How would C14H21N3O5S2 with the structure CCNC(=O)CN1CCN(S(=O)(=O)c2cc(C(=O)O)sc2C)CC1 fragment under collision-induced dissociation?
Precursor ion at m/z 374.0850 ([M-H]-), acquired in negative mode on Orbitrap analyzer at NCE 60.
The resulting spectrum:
(63.9621,328) [O2S-]
(64.9699,996) [HO2S-]
(79.9809,550) [H2NO2S-]
(82.0295,253) [C4H4NO-]
(96.0037,146) [C5H4S-]
(97.0115,879) [C5H5S-]
(160.9734,320) [C5H5O2S2-]
(175.9843,999) [C5H6NO2S2-]
